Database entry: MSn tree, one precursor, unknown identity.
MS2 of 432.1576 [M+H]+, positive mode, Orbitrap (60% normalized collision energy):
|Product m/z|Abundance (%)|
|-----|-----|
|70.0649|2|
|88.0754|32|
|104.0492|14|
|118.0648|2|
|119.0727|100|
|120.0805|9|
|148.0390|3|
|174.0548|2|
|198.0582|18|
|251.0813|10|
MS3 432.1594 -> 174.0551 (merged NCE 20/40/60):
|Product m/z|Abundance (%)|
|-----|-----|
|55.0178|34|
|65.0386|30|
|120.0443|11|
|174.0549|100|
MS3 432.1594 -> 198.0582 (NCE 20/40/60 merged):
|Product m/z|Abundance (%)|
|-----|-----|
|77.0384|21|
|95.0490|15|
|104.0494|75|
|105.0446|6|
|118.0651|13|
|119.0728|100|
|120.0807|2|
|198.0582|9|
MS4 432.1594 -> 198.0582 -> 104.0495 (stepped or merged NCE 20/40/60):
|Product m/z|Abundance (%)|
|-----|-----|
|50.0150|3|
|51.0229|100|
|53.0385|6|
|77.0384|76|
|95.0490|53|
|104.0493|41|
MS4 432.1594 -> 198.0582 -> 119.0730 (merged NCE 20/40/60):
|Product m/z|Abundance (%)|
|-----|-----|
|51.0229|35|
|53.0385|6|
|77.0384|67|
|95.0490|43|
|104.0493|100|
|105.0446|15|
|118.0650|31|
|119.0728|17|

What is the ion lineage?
C21H26N3O5S+ -(C11H18N2O3S)-> C10H8NO2+
C21H26N3O5S+ -(C12H14N2O3)-> C9H12NO2S+ -(C2H6O2S)-> C7H6N+
C21H26N3O5S+ -(C12H14N2O3)-> C9H12NO2S+ -(CH3O2S)-> C8H9N+
formula: C21H25N3O5S
smiles: CC(C(=O)Nc1ccccc1C(=O)N1CCOCC1)N(c1ccccc1)S(C)(=O)=O
